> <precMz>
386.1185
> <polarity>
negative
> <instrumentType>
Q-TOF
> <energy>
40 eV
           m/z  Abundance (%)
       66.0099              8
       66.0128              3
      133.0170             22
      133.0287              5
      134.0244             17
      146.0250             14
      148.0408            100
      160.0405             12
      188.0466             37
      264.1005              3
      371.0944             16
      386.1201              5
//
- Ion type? [M-H]-
- Formula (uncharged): C19H21N3O4S
- Give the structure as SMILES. COc1ccc(-c2nnc(S(=O)(=O)Cc3cc(C)cc(C)c3)[nH]2)c(OC)c1
- Name: 3-(2,4-dimethoxyphenyl)-5-[(3,5-dimethylphenyl)methanesulfonyl]-4H-1,2,4-triazole
